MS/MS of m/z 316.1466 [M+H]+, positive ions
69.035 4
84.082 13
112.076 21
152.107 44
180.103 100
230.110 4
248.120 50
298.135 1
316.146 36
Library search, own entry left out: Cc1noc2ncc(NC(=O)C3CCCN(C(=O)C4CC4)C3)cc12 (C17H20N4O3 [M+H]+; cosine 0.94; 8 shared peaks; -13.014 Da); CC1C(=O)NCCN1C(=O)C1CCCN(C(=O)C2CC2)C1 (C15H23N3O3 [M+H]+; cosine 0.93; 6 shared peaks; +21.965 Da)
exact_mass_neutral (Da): 315.1383
Candidate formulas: C17H18FN3O2 (+3.2 ppm), C9H22FN5O4S (+5.3 ppm), C22H18FN (-9.5 ppm); 36 CHNOPSFCl formulas within 10 ppm
Formula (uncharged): C17H18FN3O2
Formula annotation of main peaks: 248.120 C13H15FN3O+; 180.103 C10H14NO2+; 152.107 C9H14NO+
Which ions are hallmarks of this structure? 84.082 = tetrahydropyridinium (piperidine type)
Structure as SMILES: N#Cc1cc(NC(=O)C2CCCN(C(=O)C3CC3)C2)ccc1F
Instrument: Bruker timsTOF Pro 2
Which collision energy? 20 eV
Collision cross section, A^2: 179.2
